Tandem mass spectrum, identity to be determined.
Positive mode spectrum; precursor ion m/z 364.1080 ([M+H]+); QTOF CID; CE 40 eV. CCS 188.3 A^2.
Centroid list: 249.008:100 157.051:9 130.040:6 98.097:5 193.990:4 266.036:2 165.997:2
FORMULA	C15H17N5O4S
SMILES	O=C(NC1CCCCC1O)c1ccc2c(c1)S(=O)(=O)Nc1ncnn1-2
